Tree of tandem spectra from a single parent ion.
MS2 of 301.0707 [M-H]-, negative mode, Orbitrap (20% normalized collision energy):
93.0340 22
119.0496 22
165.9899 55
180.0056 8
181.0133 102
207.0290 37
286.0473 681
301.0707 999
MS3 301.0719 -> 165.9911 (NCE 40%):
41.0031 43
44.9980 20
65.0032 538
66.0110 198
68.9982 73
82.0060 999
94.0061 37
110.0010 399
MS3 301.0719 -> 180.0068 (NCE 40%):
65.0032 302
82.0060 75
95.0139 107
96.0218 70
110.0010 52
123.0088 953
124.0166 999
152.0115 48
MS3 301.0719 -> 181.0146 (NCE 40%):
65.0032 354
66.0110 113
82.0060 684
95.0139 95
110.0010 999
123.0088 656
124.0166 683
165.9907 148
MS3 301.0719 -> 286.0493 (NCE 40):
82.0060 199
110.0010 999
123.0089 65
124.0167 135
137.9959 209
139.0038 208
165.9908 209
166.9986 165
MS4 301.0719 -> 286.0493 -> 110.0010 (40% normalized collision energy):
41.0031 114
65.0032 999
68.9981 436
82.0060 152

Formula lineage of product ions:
C16H13O6- -(C9H11O)-> C7H2O5-
C16H13O6- -(C8H9O)-> C8H4O5-
C16H13O6- -(C8H8O)-> C8H5O5-
C16H13O6- -(CH3)-> C15H10O6- -(C10H8O3)-> C5H2O3-
Assigned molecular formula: C16H14O6. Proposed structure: COc1c(O)cc2c(c1O)C(=O)CC(c1ccc(O)cc1)O2. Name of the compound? 6-Methoxynaringenin.
